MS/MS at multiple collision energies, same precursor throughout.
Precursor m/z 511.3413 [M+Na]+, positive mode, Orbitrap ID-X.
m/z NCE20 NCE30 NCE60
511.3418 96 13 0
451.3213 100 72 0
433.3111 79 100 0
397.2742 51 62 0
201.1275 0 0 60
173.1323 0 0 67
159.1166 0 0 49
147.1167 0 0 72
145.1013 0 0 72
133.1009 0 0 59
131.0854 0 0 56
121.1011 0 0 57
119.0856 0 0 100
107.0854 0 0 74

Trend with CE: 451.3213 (C30H43O3+) dominant early, 119.0856 (C9H11+) dominant late.
fragments: 451.3213 C30H43O3+, 433.3111 C30H41O2+, 397.2742 C26H37O3+, 201.1275 C14H17O+, 173.1323 C13H17+, 159.1166 C12H15+, 147.1167 C11H15+, 145.1013 C11H13+
formula: C30H48O5
class: Lipids and lipid-like molecules > Prenol lipids > Triterpenoids
smiles: CC1CC(C(O)C(C)(C)O)OC2CC3(C)C(=C12)CC(O)C1C2(C)CCC(=O)C(C)(C)C2CCC13C
name: alisol F
